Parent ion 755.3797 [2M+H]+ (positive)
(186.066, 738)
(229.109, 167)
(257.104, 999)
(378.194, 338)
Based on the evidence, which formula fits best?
C21H23N5O2
Proposed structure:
Cc1cccc(NC(=O)CN(C)C(=O)c2ccc(Cn3cncn3)cc2)c1C
MS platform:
Bruker timsTOF Pro 2
CE:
20/40/60 eV combined
CCS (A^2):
268.3
